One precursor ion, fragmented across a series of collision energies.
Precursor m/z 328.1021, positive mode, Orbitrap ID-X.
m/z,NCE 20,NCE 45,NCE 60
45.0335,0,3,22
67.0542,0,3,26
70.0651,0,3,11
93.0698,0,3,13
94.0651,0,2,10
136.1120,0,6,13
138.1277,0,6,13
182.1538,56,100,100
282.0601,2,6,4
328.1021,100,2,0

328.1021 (C14H23BrN3O+) is most intense at low collision energy but is overtaken by 182.1538 (C11H20NO+) at high collision energy.
- What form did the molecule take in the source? [M+H]+
- Formula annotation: C14H22BrN3O
- Predicted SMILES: CCOCCN1C2CCC1CC(n1cc(Br)cn1)C2
